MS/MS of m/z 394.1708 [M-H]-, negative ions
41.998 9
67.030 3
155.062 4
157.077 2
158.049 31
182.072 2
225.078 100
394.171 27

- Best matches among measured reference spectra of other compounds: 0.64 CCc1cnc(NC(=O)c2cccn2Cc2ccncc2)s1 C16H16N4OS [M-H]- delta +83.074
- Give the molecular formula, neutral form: C21H25N5OS
- Any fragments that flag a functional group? 41.998 = cyanate
- Functional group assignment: amide; tertiary amine; benzene ring; piperidine; imidazole; thiazole
- Give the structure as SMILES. C(c1cccc(C(=O)Nc2nc(CN3CCCC(C)C3)cs2)c1)n1ccnc1
- Instrument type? Orbitrap ID-X, MSn scans merged into one pseudo-MS2
- Energy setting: NCE 20/40/60 merged
